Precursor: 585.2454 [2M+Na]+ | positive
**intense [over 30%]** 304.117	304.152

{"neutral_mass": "281.1277", "formula": "C15H15N5O", "fragments": "304.117 C15H15N5NaO+", "instrument": "Bruker timsTOF Pro 2", "collision_energy": "40 eV", "ccs": "289.1"}
